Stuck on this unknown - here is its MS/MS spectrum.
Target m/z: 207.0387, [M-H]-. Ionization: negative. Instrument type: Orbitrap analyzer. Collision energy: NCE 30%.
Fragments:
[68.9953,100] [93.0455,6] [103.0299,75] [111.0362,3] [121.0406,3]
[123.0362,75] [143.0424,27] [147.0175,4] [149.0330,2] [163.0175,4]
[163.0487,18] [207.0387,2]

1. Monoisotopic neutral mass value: 208.0460
2. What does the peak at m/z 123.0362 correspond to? C6H4FN2-
3. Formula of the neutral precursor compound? C7H7F3N2O2
4. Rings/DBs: 4
5. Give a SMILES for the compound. Cc1cn(CC(=O)O)nc1C(F)(F)F
